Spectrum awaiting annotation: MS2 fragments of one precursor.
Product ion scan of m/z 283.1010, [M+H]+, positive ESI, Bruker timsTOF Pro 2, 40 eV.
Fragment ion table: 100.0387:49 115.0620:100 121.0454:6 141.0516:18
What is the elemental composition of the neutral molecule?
C12H12F2N4O2
Proposed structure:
COc1nc(NC(=O)C(C)c2c(F)cccc2F)n[nH]1
Compound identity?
2-(2,6-difluorophenyl)-N-(5-methoxy-1H-1,2,4-triazol-3-yl)propanamide
